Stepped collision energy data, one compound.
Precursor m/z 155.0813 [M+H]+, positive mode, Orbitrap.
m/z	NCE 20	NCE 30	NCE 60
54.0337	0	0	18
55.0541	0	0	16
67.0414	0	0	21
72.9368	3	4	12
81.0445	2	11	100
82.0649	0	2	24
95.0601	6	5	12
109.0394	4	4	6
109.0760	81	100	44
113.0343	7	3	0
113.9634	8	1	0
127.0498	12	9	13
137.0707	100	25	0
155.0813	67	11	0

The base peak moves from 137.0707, C7H9N2O+, at the lowest energy to 81.0445, C4H5N2+, at the highest.
Fragments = 137.0707 C7H9N2O+, 109.0760 C6H9N2+, 95.0601 C5H7N2+, 81.0445 C4H5N2+, 55.0541 C4H7+
Formula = C7H10N2O2
Smiles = CC(Cc1cnc[nH]1)C(=O)O
